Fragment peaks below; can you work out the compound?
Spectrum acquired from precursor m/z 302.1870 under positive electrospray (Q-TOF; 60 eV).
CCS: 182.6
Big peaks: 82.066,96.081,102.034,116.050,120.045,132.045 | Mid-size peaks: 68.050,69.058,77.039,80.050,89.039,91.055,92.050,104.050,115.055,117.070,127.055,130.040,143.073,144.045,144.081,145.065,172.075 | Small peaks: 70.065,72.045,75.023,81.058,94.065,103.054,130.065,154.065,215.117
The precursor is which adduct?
[M+H]+
Suggest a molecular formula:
C17H23N3O2
Present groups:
amide, tertiary amine, nitrile, benzene ring, piperidine
Propose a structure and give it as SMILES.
CN(C)C(=O)CCN1CCC(Oc2cccc(C#N)c2)CC1
